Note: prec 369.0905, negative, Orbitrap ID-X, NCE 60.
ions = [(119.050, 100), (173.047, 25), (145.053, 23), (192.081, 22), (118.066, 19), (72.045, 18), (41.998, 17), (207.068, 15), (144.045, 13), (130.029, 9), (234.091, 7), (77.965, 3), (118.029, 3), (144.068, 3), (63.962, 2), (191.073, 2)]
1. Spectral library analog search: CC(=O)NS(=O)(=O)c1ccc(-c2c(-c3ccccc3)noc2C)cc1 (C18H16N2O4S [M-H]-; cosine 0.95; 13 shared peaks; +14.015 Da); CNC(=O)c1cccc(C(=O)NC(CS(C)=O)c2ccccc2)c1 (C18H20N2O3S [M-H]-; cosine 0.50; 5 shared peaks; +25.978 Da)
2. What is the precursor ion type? [M-H]-
3. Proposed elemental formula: C19H18N2O4S
4. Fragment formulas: 192.081 C14H10N-, 145.053 C9H7NO-, 118.066 C8H8N-
5. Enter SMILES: CCC(=O)NS(=O)(=O)c1ccc(-c2c(-c3ccccc3)noc2C)cc1
6. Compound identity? Parecoxib
